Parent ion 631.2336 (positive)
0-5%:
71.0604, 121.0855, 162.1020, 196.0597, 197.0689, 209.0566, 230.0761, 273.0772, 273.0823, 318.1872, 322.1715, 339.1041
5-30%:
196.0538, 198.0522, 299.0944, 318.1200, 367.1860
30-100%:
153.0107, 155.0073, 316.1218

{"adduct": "[2M+H]+", "neutral_mass": "315.1138", "formula": "C17H18ClN3O", "smiles": "Cc1cc(C(=O)N2CCNC(c3cccnc3)C2)ccc1Cl", "instrument": "Bruker timsTOF Pro 2", "collision_energy": "60 eV", "ccs": "247.8"}
